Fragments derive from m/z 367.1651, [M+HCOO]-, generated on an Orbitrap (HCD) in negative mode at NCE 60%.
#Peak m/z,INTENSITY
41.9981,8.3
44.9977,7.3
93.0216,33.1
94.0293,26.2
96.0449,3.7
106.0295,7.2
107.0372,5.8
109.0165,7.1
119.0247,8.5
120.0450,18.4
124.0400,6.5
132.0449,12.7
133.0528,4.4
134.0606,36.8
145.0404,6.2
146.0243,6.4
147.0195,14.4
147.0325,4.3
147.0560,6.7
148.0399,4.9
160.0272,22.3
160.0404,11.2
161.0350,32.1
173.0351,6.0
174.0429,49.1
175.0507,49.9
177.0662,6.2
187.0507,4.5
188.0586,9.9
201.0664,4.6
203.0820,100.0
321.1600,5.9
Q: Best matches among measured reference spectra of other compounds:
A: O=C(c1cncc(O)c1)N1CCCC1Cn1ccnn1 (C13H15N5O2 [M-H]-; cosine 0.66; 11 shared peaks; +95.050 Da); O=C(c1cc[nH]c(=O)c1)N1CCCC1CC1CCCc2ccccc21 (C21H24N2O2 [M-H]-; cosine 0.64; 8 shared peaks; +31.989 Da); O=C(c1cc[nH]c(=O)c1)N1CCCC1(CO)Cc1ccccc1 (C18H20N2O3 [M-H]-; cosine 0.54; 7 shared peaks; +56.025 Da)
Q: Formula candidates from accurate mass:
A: C17H26ClF3 (-1.9 ppm), C20H22N2O2 (-3.8 ppm), C11H24FN6O2P (-4.2 ppm); 15 CHNOPSFCl formulas within 5 ppm
Q: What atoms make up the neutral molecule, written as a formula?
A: C20H22N2O2
Q: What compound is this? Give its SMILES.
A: Cc1ccccc1C1CC(N(C(=O)c2cncc(O)c2)C2CC2)C1
Q: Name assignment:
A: N-cyclopropyl-5-hydroxy-N-[3-(2-methylphenyl)cyclobutyl]pyridine-3-carboxamide
